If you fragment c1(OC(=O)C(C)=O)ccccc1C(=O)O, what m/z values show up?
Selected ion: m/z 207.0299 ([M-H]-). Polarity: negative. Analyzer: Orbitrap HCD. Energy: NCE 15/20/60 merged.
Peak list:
# +++, 30-100%
87.008 [C3H3O3-],93.034 [C6H5O-],137.024 [C7H5O3-]
# +, 0-5%
207.029 [C10H7O5-]
